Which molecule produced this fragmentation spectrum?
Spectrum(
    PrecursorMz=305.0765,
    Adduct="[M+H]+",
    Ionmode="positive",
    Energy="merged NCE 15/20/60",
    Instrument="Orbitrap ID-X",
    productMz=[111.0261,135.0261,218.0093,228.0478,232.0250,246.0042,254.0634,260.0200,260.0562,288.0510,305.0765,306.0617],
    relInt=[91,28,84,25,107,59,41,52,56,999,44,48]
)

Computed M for [M+H]+: 305.0765 - 1.0073 = 304.0692
5 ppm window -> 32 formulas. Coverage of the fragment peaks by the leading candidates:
C15H16N2OS2 -3.9 ppm, 97%
C9H15F3N2O4S -4.1 ppm, 95%
C8H18Cl2N4O4 -4.2 ppm, 85%
The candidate C15H16N2OS2 wins on explained fragment intensity; error -3.9 ppm, RDBE 9.
Peak-by-peak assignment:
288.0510 C15H14NOS2+, loss of ammonia (H3N)
260.0562 C14H14NS2+, loss of formamide (or NH3 + CO) (CH3NO)
260.0200 C13H10NOS2+, loss of C2H7N
246.0042 C12H8NOS2+, loss of C3H9N
232.0250 C12H10NS2+, loss of C3H7NO
218.0093 C11H8NS2+, loss of C4H9NO
Substructures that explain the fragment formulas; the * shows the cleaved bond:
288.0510 *C(=O)c1c(N=Cc2ccc(C)s2)sc2c1CCCC2
260.0562 *c1c(N=Cc2ccc(C)s2)sc2c1CCCC2
We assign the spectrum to 2-{[(5-methyl-2-thienyl)methylene]amino}-4,5,6,7-tetrahydro-1-benzothiophene-3-carboxamide, formula C15H16N2OS2, SMILES Cc1ccc(C=Nc2sc3c(c2C(N)=O)CCCC3)s1.
